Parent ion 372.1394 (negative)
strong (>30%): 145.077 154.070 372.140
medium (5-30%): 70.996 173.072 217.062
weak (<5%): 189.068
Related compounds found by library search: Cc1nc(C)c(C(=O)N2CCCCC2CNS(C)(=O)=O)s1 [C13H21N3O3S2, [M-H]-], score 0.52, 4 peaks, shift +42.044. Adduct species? [M-H]-. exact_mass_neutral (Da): 373.1460. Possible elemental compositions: C10H25FN7O3PS (+1.5 ppm), C19H23N3O3S (+1.8 ppm), C15H27F3NO2PS (+3.9 ppm); 87 CHNOPSFCl formulas within 10 ppm. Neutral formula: C19H23N3O3S. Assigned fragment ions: 217.062 C11H9N2O3-; 154.070 C8H12NS-; 145.077 C9H9N2-. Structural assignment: Cc1nc(C(C)(C)C)sc1C(=O)NCc1cccc(N2CCOC2=O)c1. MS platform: Bruker timsTOF Pro 2. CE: 20 eV. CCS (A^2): 198.4.
